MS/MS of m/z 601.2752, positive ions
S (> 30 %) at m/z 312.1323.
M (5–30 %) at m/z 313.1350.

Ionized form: [2M+Na]+. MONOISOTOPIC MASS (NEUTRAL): 289.1426. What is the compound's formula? C15H19N3O3. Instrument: Bruker timsTOF Pro 2. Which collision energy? 40 eV. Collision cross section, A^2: 280.5.
